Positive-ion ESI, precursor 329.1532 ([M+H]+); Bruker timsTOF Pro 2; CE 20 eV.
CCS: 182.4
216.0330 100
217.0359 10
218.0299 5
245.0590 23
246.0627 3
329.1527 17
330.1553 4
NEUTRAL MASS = 328.1457
CANDIDATE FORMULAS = C15H24N2O4S (+0.7 ppm), C18H21ClN4 (+1.4 ppm), C17H25ClO4 (+5.4 ppm), C11H20N8O2S (+8.9 ppm); 49 CHNOPSFCl formulas within 10 ppm
FORMULA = C15H24N2O4S
FRAGMENTS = 245.0590 C9H13N2O4S+; 216.0330 C8H10NO4S+
NAME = N,N,5-trimethyl-4-(2,2,3,3-tetramethylazetidine-1-carbonyl)furan-2-sulfonamide
SMILES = Cc1oc(S(=O)(=O)N(C)C)cc1C(=O)N1CC(C)(C)C1(C)C
